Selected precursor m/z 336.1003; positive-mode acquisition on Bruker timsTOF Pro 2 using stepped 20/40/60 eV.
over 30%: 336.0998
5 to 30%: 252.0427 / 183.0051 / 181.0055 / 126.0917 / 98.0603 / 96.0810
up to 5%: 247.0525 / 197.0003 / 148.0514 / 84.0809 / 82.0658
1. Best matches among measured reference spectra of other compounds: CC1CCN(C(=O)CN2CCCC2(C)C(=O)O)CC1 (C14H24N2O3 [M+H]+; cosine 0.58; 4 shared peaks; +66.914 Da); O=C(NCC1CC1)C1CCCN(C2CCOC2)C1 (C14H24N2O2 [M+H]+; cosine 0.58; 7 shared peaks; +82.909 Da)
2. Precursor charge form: [M+H]+
3. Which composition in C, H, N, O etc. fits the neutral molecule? C17H18ClNO4
4. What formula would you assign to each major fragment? 252.0427 C12H11ClNO3+, 181.0055 C9H6ClO2+, 126.0917 C7H12NO+, 98.0603 C5H8NO+, 96.0810 C6H10N+
5. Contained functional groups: phenol; tertiary amine; benzene ring; morpholine; aryl chloride
6. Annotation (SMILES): O=c1cc(CN2CCOC3CCCC32)c2cc(Cl)c(O)cc2o1
